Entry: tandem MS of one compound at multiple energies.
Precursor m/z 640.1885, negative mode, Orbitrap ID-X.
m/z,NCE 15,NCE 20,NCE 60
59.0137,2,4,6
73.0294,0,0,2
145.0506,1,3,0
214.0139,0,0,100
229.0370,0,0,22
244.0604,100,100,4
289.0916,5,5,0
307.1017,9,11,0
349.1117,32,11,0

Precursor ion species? [M+HCOO]-. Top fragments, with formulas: 244.0604 C13H10NO4-. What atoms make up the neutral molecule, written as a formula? C27H33NO14. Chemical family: Organooxygen compounds / Carbohydrates and carbohydrate conjugates. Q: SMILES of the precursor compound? COc1c2ccoc2nc2c(OC)c(OC3OC(C)C(O)C(OC4OC(CO)C(O)C(O)C4O)C3OC(C)=O)ccc12. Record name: Haplosidine. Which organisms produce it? Haplophyllum acutifolium.
